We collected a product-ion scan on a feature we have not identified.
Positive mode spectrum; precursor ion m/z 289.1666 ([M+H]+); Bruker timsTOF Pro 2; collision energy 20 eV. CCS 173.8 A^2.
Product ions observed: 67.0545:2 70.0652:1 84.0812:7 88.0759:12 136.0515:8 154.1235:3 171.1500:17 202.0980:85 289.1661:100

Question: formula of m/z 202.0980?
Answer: C11H12N3O+
Question: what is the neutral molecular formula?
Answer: C15H20N4O2
Question: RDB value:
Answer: 8
Question: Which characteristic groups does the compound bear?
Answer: amide, alcohol, tertiary amine, nitrile, pyrrolidine
Question: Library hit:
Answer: 5-cyano-N-[(1R,2S)-2-(3-hydroxypyrrolidin-1-yl)cyclopentyl]-1H-pyrrole-2-carboxamide
Question: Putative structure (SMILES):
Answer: C1C(O)CCN1C1CCCC1NC(=O)c1ccc(C#N)[nH]1
